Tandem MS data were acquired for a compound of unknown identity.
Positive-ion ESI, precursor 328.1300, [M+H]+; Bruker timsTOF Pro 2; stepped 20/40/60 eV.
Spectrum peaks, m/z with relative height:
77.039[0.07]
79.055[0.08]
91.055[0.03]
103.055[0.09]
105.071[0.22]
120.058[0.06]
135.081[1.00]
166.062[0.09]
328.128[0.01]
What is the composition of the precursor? C17H18N3O4+. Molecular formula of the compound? C17H17N3O4. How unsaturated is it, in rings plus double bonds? 11. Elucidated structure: COc1ccc(C(C)C(=O)NCc2noc(-c3ccco3)n2)cc1. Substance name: N-{[5-(furan-2-yl)-1,2,4-oxadiazol-3-yl]methyl}-2-(4-methoxyphenyl)propanamide.
